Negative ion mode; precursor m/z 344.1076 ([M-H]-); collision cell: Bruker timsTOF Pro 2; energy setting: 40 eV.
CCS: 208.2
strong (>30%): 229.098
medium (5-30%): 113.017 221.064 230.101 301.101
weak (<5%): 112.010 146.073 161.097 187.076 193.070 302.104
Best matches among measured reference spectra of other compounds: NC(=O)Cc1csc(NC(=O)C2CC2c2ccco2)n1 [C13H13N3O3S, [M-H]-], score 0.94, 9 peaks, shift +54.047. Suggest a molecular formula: C17H19N3O3S. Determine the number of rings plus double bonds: 10. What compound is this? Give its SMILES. CC1CC1c1ccc(C2CC2C(=O)Nc2nc(CC(N)=O)cs2)o1. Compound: N-[4-(carbamoylmethyl)-1,3-thiazol-2-yl]-2-[5-(2-methylcyclopropyl)furan-2-yl]cyclopropane-1-carboxamide.
